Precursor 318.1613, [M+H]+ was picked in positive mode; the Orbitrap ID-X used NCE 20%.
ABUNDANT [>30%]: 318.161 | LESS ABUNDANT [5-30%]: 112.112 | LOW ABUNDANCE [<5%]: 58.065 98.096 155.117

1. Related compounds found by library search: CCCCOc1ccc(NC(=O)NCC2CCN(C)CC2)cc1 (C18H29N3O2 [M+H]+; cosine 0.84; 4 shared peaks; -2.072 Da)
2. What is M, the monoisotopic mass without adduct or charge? 317.1540
3. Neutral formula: C17H20FN3O2
4. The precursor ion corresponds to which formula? C17H21FN3O2+
5. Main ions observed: 112.112 C7H14N+
6. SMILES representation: CCN1CCCC1CNC(=O)c1cc(-c2ccccc2F)on1
